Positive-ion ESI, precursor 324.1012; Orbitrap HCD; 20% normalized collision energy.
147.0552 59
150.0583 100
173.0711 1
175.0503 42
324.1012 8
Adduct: [M+H]+. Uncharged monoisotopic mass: 323.0940. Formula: C14H17N3O4S. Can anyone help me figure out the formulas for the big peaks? 175.0503 C9H7N2O2+; 150.0583 C5H12NO2S+; 147.0552 C8H7N2O+. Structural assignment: CS(=O)(=O)C1CCN(C(=O)Cn2c(=O)[nH]c3ccccc32)C1.
